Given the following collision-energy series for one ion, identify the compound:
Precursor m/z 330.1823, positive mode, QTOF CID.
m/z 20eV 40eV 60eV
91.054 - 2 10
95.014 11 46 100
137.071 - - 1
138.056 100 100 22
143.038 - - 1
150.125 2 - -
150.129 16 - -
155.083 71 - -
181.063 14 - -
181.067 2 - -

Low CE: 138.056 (C7H8NO2+) most intense. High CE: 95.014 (C5H3O2+) most intense.
Q: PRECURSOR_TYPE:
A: [M+H]+
Q: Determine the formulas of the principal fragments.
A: 181.063 C8H9N2O3+; 155.083 C7H11N2O2+; 150.129 C10H16N+; 138.056 C7H8NO2+; 95.014 C5H3O2+
Q: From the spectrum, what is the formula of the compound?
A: C18H23N3O3
Q: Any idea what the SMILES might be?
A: CC(CCc1ccccc1)NC(=O)NCCNC(=O)c1ccco1
